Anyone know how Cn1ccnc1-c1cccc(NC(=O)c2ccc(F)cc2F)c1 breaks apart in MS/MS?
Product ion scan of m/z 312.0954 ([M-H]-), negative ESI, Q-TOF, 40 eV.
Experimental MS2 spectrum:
67.027 | 2;
73.007 | 7 = C6H-;
93.014 | 100 = C6H2F-;
113.020 | 69 = C6H3F2-;
198.069 | 4 = C11H8N3O-
CCS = 193.5
